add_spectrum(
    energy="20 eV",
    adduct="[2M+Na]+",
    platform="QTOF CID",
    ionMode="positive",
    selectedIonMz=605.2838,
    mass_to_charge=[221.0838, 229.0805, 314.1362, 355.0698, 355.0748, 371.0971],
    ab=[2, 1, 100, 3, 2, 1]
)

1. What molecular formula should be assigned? C16H21NO4
2. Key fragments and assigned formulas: 314.1362 C16H21NNaO4+
3. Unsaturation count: 7
4. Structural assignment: COc1cc(C2(C(=O)N(C)C(C)C(=O)O)CC2)ccc1C
